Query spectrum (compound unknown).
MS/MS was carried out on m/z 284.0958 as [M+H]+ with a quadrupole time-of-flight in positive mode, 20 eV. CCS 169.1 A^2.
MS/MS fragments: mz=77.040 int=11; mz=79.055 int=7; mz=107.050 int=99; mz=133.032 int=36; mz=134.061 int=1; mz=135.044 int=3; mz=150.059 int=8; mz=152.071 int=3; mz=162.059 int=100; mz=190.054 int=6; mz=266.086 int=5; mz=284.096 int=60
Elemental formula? C13H17NO4S
Canonical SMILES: O=C(COc1ccccc1)NC1CCS(=O)(=O)CC1
